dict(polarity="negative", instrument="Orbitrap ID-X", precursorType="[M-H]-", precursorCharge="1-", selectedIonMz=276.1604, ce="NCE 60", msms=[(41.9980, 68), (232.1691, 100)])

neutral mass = 277.1678
candidate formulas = C14H25F2NS (+0.4 ppm), C16H23NO3 (-0.4 ppm), C11H24ClN5O (+2.7 ppm), C9H23N7OS (-2.9 ppm), C10H24N5O2P (+3.3 ppm); 6 CHNOPSFCl formulas within 5 ppm
formula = C16H23NO3
diagnostic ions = 41.9980 = cyanate
groups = carboxylic acid, amide, benzene ring
smiles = CC(C)C(NC(=O)c1ccc(C(C)(C)C)cc1)C(=O)O
